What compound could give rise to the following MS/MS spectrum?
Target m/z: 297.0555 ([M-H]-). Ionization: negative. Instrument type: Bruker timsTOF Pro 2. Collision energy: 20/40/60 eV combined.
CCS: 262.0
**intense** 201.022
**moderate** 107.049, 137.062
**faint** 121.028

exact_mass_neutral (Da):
298.0623
What's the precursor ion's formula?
C12H13N2O5S-
Which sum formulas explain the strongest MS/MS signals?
201.022 C8H9O4S-, 137.062 C8H9O2-, 107.049 C7H7O-
Annotation, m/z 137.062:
C8H9O2-
Single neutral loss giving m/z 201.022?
C4H4N2O
Top-ranked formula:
C12H14N2O5S
Determine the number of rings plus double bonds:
7
Which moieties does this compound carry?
methoxy, aniline nitrogen, sulfonamide, benzene ring
Top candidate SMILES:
COc1cccc(S(=O)(=O)Nc2cnoc2C)c1OC
